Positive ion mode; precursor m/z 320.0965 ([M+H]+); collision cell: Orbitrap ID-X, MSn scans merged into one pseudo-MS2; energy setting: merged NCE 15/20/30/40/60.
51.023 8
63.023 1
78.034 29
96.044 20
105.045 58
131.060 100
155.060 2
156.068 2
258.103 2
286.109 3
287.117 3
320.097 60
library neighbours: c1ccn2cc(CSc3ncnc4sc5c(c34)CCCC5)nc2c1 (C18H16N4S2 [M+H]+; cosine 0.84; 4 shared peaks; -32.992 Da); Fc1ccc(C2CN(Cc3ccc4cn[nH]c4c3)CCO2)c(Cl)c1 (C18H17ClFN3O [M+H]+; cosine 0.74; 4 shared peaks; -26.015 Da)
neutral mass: 319.0892
formula: C17H13N5S
smiles: c12ccccn1cc(CSc1ccc(-c3cccnc3)nn1)n2
